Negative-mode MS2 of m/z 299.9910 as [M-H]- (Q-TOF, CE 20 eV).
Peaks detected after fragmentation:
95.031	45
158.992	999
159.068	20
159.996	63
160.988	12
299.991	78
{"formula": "C12H9ClFNO3S", "precursor_ion": "C12H8ClFNO3S-", "fragments": "158.992 C6H4FO2S-, 95.031 C6H4F-", "smiles": "Clc1ccc(O)c(NS(=O)(=O)c2ccc(F)cc2)c1"}
